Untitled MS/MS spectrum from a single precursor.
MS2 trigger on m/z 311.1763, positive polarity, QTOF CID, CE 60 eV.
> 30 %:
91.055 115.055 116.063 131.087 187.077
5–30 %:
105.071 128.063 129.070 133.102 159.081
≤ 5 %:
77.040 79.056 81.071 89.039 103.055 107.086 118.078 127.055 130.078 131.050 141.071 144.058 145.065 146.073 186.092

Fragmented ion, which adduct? [M+H]+. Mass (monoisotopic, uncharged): 310.1681. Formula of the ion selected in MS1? C19H23N2O2+. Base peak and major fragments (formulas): 131.087 C10H11+, 116.063 C9H8+, 91.055 C7H7+. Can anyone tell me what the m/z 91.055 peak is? C7H7+. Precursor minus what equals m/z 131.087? C9H12N2O2. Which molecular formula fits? C19H22N2O2. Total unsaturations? 10. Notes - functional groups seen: amide; nitrile; benzene ring; furan. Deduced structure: Cc1ccc(C)c2c(C)c(C(=O)NC3CCC(CC#N)C3)oc12.
